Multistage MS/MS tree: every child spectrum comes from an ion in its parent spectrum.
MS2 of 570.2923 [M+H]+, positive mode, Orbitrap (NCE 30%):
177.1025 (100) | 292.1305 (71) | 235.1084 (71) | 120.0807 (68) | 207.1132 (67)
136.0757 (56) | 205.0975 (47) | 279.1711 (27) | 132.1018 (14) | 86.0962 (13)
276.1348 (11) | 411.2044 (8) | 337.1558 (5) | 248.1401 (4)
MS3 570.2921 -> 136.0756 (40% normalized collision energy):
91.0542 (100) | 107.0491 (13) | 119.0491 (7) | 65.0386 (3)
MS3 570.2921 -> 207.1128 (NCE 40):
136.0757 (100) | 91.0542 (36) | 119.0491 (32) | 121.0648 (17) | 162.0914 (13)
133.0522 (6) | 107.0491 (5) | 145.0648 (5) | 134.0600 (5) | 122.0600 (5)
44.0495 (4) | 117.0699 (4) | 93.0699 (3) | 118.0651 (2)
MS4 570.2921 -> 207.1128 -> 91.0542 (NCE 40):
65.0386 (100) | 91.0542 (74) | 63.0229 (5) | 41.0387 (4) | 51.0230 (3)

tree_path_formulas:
C29H40N5O7+ -(C21H30N4O6)-> C8H10NO+
C29H40N5O7+ -(C18H25N3O5)-> C11H15N2O2+ -(C4H8N2O2)-> C7H7+
{"formula": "C29H39N5O7", "class": "Organic acids and derivatives > Carboxylic acids and derivatives > Amino acids, peptides, and analogues", "smiles": "CC(C)CC(NC(=O)C(Cc1ccccc1)NC(=O)CNC(=O)C(C)NC(=O)C(N)Cc1ccc(O)cc1)C(=O)O", "name": "DADLE"}
